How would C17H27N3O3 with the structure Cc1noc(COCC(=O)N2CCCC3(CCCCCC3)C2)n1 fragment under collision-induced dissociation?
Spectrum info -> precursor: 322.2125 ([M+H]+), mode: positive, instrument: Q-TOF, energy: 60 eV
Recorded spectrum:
- 77.0390 | 8 [C6H5+]
- 79.0548 | 17 [C6H7+]
- 81.0705 | 33 [C6H9+]
- 84.0811 | 9 [C5H10N+]
- 93.0706 | 11 [C7H9+]
- 95.0862 | 35 [C7H11+]
- 97.0401 | 100 [C4H5N2O+]
- 107.0862 | 9 [C8H11+]
- 109.1017 | 12 [C8H13+]
- 127.0509 | 19 [C5H7N2O2+]
- 166.1598 | 27 [C11H20N+]
- 180.1758 | 9 [C12H22N+]
CCS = 178.9
